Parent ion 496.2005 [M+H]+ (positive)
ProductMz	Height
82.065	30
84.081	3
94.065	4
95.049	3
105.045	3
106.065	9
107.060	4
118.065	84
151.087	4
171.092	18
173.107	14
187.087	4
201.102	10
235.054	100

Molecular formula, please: C25H29N5O4S
Which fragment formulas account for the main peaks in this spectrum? 235.054 C11H11N2O2S+, 173.107 C11H13N2+, 171.092 C11H11N2+, 118.065 C8H8N+, 82.065 C5H8N+
Give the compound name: 1-[(3,5-DIMETHYL-1-PHENYL-1H-PYRAZOL-4-YL)SULFONYL]-N-(4-ACETAMIDOPHENYL)PIPERIDINE-4-CARBOXAMIDE
Can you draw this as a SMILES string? Cc1c(S(=O)(=O)N2CCC(C(=O)Nc3ccc(NC(C)=O)cc3)CC2)c(C)nn1-c1ccccc1
Instrument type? Orbitrap ID-X
Which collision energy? NCE 60%
